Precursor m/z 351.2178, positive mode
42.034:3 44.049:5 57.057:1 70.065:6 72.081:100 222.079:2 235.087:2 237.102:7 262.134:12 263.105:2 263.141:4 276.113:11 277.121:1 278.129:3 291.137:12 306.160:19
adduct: [M+H]+
formula: C21H26N4O
precursor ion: C21H27N4O+
neutral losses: C2H7N (dimethylamine or ethylamine) to 306.160
rdbe: 11
groups: methoxy, tertiary amine, benzene ring, pyrimidine
smiles: CCN(CCN(C)C)c1nc(-c2ccc(OC)cc2)nc2ccccc12
name: N-[2-(DIMETHYLAMINO)ETHYL]-N-ETHYL-2-(4-METHOXYPHENYL)QUINAZOLIN-4-AMINE
instrument: Orbitrap ID-X
collision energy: NCE 60%
